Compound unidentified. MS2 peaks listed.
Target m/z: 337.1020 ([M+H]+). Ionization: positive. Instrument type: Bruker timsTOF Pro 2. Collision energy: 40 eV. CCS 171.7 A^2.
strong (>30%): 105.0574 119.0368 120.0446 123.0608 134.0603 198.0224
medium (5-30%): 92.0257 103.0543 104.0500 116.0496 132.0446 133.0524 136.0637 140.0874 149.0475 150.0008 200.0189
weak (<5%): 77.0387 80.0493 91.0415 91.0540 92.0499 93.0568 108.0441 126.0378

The [M+H]+ assignment implies a neutral mass of 337.1020 - 1.0073 = 336.0947 Da.
Mass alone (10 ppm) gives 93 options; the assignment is C16H17FN2O3S, error +1.0 ppm, RDBE 9.
Observed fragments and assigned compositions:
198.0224 C8H8NO3S+, loss of C8H10FN
134.0603 C8H8NO+, loss of C8H10FNO2S
132.0446 C8H6NO+, loss of C8H12FNO2S
123.0608 C8H8F+, loss of C8H10N2O3S
120.0446 C7H6NO+, loss of C9H12FNO2S
119.0368 C7H5NO+, loss of C9H13FNO2S
105.0574 C7H7N+, loss of C9H11FNO3S
Matched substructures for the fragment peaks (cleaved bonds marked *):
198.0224 *C(=O)c1ccccc1NS(C)(=O)=O
134.0603 *CNC(=O)c1ccccc1*
132.0446 *CNC(=O)c1ccccc1*
123.0608 *CCc1cccc(F)c1
Verdict: CS(=O)(=O)Nc1ccccc1C(=O)NCCc1cccc(F)c1 (formula C16H17FN2O3S).
